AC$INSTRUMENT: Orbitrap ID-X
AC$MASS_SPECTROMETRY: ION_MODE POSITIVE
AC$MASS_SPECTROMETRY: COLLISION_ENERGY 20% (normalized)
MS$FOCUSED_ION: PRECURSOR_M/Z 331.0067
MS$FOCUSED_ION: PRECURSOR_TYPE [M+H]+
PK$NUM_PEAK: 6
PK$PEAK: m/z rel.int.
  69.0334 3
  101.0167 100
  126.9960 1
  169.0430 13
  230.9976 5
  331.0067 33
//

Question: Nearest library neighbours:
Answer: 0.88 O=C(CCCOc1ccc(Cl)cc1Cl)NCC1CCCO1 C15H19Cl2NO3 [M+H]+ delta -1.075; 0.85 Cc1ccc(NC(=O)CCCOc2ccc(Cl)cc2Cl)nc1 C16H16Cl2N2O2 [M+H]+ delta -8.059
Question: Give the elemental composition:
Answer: C13H12Cl2N2O2S
Question: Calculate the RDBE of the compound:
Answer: 8
Question: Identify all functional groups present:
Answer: amide; benzene ring; thiazole; aryl chloride
Question: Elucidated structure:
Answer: C(=O)(CCCOc1ccc(Cl)cc1Cl)Nc1nccs1
Question: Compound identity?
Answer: 4-(2,4-dichlorophenoxy)-N-(1,3-thiazol-2-yl)butanamide
